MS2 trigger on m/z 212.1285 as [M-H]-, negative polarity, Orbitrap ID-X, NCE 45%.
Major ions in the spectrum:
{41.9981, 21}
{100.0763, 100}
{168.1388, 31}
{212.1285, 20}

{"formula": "C11H19NO3", "neutral_losses": "CO2 (carbon dioxide) to 168.1388", "diagnostic_ions": "41.9981 = cyanate", "smiles": "CC(C)(C)C(=O)N1CCC(C(=O)O)CC1"}
